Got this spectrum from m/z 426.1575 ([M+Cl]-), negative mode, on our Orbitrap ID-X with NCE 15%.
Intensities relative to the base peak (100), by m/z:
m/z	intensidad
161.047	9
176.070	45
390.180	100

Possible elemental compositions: C15H32ClF2N3O2S (+2.3 ppm), C11H22F5N9O (+3.5 ppm), C23H25N3O3 (-3.8 ppm); 37 CHNOPSFCl formulas within 5 ppm
Predicted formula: C23H25N3O3
Which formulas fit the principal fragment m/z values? 390.180 C23H24N3O3-, 176.070 C10H10NO2-
Translate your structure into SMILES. CCC1=Nc2ccccc2N=C(NC(=O)C2CC2)C1c1ccc(OC)c(OC)c1
Identity: N-[3-(3,4-dimethoxyphenyl)-4-ethyl-3H-1,5-benzodiazepin-2-yl]cyclopropanecarboxamide
